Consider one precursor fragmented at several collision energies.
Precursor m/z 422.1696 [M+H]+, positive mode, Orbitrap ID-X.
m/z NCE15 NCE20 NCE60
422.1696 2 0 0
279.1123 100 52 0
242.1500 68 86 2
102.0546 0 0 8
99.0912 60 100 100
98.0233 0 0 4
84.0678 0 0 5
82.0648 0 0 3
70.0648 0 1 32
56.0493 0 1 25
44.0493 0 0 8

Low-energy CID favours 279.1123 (C12H16ClN6+), whereas high-energy CID favours 99.0912 (C5H11N2+).
{"fragments": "279.1123 C12H16ClN6+; 242.1500 C11H20N3O3+; 99.0912 C5H11N2+; 70.0648 C4H8N+; 56.0493 C3H6N+", "formula": "C18H24ClN7O3", "smiles": "CCOC(=O)CCNC(=O)N1CCN(Cc2nnnn2-c2ccc(Cl)cc2)CC1"}
